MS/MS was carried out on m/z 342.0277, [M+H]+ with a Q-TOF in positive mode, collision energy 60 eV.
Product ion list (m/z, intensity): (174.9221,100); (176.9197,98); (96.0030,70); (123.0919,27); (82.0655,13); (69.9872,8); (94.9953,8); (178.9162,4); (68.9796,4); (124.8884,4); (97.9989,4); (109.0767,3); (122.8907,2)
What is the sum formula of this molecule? C13H16BrN3OS. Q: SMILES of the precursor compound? Cc1nn(C)c(C)c1CC(=O)NCc1cc(Br)cs1.
